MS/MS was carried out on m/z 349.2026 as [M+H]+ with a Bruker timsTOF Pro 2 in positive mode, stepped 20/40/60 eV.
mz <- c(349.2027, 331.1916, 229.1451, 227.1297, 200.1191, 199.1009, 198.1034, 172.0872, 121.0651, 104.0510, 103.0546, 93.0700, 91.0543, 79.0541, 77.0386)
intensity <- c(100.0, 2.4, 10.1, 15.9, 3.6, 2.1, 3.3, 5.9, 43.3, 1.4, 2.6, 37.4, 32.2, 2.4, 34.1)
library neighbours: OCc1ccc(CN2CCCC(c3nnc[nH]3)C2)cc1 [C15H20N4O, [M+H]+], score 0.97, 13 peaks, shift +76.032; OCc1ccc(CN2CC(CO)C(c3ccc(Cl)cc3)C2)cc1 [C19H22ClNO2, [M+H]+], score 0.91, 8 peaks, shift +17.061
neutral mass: 348.1950
formula: C21H24N4O
precursor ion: C21H25N4O+
fragments: 227.1297 C13H15N4+, 121.0651 C8H9O+, 93.0700 C7H9+, 91.0543 C7H7+, 77.0386 C6H5+
diagnostic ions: 91.0543 = benzyl/tropylium; 77.0386 = phenyl
smiles: C1CCC(c2n[nH]c(-c3ccccc3)n2)CN1Cc1ccc(CO)cc1
name: (4-{[3-(5-phenyl-1H-1,2,4-triazol-3-yl)piperidin-1-yl]methyl}phenyl)methanol
